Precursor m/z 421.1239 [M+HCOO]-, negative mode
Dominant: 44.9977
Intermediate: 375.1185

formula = C19H21FN2O3S
fragments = 375.1185 C19H20FN2O3S-
smiles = O=C(NCc1ccccc1)C1CCN(S(=O)(=O)c2ccccc2F)CC1
instrument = Orbitrap ID-X
collision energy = NCE 15%
